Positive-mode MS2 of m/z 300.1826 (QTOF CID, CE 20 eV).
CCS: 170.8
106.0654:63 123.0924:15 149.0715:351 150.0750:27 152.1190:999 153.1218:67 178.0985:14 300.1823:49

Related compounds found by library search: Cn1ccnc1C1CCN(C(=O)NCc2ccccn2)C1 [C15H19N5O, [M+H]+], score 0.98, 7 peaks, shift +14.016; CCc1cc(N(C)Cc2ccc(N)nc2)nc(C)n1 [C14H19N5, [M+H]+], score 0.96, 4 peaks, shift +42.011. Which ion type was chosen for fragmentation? [M+H]+. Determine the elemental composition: C16H21N5O. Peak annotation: 152.1190 C8H14N3+, 149.0715 C8H9N2O+, 106.0654 C7H8N+. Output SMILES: CC(NC(=O)N1CCC(c2nccn2C)C1)c1ccccn1. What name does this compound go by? 3-(1-methyl-1H-imidazol-2-yl)-N-[(1S)-1-(pyridin-2-yl)ethyl]pyrrolidine-1-carboxamide.
